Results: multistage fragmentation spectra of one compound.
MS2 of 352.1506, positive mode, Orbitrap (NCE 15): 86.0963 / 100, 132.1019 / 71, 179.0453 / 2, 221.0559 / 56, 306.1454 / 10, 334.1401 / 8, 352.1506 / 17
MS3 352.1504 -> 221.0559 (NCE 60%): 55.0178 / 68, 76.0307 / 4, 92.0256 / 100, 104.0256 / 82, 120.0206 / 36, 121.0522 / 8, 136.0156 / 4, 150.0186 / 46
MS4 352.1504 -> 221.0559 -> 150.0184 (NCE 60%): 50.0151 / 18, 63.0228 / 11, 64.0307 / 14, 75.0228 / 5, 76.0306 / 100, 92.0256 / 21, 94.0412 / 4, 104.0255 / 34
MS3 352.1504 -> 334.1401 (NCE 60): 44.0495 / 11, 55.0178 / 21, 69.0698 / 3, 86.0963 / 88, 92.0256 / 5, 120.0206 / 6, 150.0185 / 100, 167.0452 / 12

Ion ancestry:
C16H22N3O6+ -(C6H13NO2)-> C10H9N2O4+ -(C3H5NO)-> C7H4NO3+
C16H22N3O6+ -(H2O)-> C16H20N3O5+
Selected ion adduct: [M+H]+. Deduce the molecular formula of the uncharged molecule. C16H21N3O6. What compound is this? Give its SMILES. CC(C)CC(NC(=O)CCNC(=O)c1ccc([N+](=O)[O-])cc1)C(=O)O.
